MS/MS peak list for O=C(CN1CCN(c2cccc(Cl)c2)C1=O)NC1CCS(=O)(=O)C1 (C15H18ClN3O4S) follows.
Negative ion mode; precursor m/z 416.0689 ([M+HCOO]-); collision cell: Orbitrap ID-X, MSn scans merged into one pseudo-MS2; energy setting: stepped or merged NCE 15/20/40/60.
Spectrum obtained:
# large [30-100%]
63.962 [O2S-]; 78.985 [CH3O2S-]; 252.053; 370.061
# medium [5-30%]
41.998 [CNO-]; 99.019 [C3H3N2O2-]; 125.035 [C5H5N2O2-]; 126.011 [C6H5ClN-]; 153.066; 243.043
# small [0-5%]
64.970 [HO2S-]; 82.029 [C4H4NO-]; 98.012; 209.048; 217.028; 294.064
